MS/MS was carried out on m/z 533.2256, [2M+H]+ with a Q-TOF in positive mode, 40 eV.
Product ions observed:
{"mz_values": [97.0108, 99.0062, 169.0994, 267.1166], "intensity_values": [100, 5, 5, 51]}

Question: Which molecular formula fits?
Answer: C13H18N2O2S
Question: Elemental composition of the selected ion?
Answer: C26H37N4O4S2+
Question: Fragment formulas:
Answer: 97.0108 C5H5S+
Question: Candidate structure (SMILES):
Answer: CN1CCC(C(=O)N(C)Cc2ccsc2)CC1=O
Question: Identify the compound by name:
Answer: N,1-dimethyl-2-oxo-N-[(thiophen-3-yl)methyl]piperidine-4-carboxamide
